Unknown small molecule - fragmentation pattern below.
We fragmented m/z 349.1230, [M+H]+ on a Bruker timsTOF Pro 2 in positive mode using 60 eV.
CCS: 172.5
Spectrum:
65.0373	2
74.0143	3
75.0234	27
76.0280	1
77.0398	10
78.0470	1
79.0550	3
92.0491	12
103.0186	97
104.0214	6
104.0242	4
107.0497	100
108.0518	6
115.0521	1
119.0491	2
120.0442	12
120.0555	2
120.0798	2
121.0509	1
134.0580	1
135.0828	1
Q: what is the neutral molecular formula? C17H20N2O4S
Output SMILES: CCOc1ccc(CN(C)S(=O)(=O)c2ccc(C(N)=O)cc2)cc1
